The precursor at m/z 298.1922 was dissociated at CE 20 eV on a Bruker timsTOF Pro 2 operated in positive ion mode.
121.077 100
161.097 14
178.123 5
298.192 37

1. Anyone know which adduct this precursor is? [M+H]+
2. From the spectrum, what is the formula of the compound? C18H23N3O
3. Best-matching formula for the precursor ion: C18H24N3O+
4. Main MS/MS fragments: 178.123 C11H16NO+, 161.097 C11H13O+, 121.077 C7H9N2+
5. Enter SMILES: C(C)(C)(C)c1cccc(C(=O)NC2CCc3cn[nH]c3C2)c1
6. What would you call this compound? 3-tert-butyl-N-(4,5,6,7-tetrahydro-1H-indazol-6-yl)benzamide
